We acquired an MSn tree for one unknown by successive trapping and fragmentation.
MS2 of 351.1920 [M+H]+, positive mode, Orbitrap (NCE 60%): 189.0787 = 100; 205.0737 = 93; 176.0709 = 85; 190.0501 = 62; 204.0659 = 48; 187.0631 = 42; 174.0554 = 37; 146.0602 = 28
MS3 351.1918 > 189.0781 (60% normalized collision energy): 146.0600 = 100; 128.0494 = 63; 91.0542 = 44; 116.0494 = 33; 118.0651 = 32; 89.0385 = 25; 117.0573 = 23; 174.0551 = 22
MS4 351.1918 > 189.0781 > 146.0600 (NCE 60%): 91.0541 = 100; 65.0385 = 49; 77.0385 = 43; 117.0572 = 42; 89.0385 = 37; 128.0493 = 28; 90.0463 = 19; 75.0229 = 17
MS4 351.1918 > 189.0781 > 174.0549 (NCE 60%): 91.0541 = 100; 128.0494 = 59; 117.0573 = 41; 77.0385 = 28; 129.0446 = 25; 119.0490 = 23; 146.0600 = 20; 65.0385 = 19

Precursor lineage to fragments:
C18H27N2O5+ -(C7H16NO3)-> C11H11NO2+ -(C2H3O)-> C9H8NO+
C18H27N2O5+ -(C7H16NO3)-> C11H11NO2+ -(CH3)-> C10H8NO2+
formula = C18H26N2O5
smiles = COc1cc2c(cc1OC)CN(C(=O)NC(CC(C)C)C(=O)O)CC2
